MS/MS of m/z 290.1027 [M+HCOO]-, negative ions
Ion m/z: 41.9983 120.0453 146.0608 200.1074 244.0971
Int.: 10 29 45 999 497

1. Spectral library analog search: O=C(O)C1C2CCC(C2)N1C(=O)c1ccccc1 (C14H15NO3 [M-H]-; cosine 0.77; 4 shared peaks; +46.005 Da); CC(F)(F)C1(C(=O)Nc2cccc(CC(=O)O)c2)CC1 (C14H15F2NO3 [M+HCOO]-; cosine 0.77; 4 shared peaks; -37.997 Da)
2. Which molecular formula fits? C14H15NO3
3. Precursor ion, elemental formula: C15H16NO5-
4. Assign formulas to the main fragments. 244.0971 C14H14NO3-; 200.1074 C13H14NO-; 146.0608 C9H8NO-
5. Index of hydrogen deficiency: 8
6. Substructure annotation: carboxylic acid, amide, benzene ring
7. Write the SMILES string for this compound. C1=CCCC(NC(=O)c2cccc(C(=O)O)c2)C1
8. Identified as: 3-[(cyclohex-3-en-1-yl)carbamoyl]benzoic acid
9. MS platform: Orbitrap ID-X, MSn scans merged into one pseudo-MS2
10. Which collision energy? merged NCE 15/20/40/60
